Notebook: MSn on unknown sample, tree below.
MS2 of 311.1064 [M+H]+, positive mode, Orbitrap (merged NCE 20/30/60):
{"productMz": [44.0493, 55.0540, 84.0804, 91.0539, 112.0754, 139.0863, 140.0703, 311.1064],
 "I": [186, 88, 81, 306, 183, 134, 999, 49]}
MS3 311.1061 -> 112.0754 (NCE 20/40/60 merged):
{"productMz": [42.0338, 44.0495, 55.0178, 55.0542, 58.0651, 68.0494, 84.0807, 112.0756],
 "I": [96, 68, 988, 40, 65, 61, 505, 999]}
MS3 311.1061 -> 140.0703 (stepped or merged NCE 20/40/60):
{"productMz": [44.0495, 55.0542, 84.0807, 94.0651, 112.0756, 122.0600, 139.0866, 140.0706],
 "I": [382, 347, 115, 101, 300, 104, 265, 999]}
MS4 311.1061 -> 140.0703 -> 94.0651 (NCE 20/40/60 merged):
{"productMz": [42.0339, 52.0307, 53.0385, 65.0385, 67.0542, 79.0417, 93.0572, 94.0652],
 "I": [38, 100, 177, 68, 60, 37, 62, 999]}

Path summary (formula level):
C14H19N2O4S+ -(C8H9NO3S)-> C6H10NO+
C14H19N2O4S+ -(C7H9NO2S)-> C7H10NO2+ -(CH2O2)-> C6H8N+
Formula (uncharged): C14H18N2O4S. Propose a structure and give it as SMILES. Cc1ccccc1S(=O)(=O)NC(=O)C1CCN(C)C(=O)C1.
